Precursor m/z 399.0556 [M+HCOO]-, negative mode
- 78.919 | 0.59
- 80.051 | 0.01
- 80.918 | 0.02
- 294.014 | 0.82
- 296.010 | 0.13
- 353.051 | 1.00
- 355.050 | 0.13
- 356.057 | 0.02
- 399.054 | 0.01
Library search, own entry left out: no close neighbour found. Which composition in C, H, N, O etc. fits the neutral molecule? C15H19BrN2O3. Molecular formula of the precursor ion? C16H20BrN2O5-. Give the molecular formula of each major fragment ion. 353.051 C15H18BrN2O3-, 294.014 C13H13BrNO2-, 78.919 Br-. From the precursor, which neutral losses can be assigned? CH2O2 (formic acid from the adduct) to 353.051. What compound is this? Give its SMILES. NC(=O)CC1(O)CCCN(C(=O)Cc2ccccc2Br)C1. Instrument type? Bruker timsTOF Pro 2. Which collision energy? 20/40/60 eV combined. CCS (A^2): 182.7.
